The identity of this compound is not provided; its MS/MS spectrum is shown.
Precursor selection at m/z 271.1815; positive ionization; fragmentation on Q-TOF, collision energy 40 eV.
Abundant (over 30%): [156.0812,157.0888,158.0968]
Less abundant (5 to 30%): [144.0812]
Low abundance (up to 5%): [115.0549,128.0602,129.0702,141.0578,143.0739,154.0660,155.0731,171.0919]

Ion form [M+H]+; neutral M computed as 271.1815 - 1.0073 = 270.1742.
The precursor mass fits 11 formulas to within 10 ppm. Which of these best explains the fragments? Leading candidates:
C17H22N2O +3.7 ppm, 99%
C7H20F2N8O +5.2 ppm, 75%
C10H19FN8 +9.4 ppm, 91%
Fragment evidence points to C17H22N2O; deviation +3.7 ppm, 8 rings plus double bonds.
Annotated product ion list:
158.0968 C11H12N+, loss of C6H11NO
157.0888 C11H11N+, loss of C6H12NO
156.0812 C11H10N+, loss of C6H13NO
154.0660 C11H8N+, loss of C6H15NO
144.0812 C10H10N+, loss of C7H13NO
143.0739 C10H9N+, loss of C7H14NO
141.0578 C10H7N+, loss of C7H16NO
Which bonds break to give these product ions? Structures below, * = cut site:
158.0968 *Cc1ccc2nc(C)ccc2c1
157.0888 *Cc1ccc2nc(C)ccc2c1
156.0812 *Cc1ccc2nc(C)ccc2c1
154.0660 *Cc1ccc2nc(C)ccc2c1
Hence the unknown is Cc1ccc2cc(CNC(C)C3CCOC3)ccc2n1, corresponding to C17H22N2O.
